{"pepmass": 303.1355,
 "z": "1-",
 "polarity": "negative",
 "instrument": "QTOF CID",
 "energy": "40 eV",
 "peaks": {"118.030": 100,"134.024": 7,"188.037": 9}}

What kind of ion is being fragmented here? [M-H]-. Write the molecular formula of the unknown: C16H20N2O4. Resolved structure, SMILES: CC1CN(C(=O)CC2Oc3ccccc3NC2=O)CCC1O. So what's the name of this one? 2-[2-(4-hydroxy-3-methylpiperidin-1-yl)-2-oxoethyl]-3,4-dihydro-2H-1,4-benzoxazin-3-one.
